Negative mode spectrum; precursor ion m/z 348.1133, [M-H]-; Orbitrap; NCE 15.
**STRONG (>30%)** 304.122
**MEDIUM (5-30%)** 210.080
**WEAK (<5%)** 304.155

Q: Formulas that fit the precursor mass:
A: C11H24FNO8S (-0.3 ppm), C14H27Cl2F2NS (-1.0 ppm), C11H23F3N3O2PS (+1.5 ppm), C10H22F3N5OS2 (-3.5 ppm), C17H20ClN3O3 (+3.6 ppm); 39 CHNOPSFCl formulas within 5 ppm
Q: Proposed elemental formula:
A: C17H20ClN3O3
Q: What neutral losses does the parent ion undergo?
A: CO2 (carbon dioxide) to 304.122
Q: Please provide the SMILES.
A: O=C(O)C1(C(=O)N2CCC(Nc3ncccc3Cl)CC2)CC=CC1
